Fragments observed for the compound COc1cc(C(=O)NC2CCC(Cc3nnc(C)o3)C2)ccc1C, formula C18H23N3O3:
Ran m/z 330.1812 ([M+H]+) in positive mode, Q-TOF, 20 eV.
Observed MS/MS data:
30-100%: 149.060 [C9H9O2+], 330.182 [C18H24N3O3+]. 5-30%: 165.103 [C9H13N2O+], 205.098.
Collision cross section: 178.3
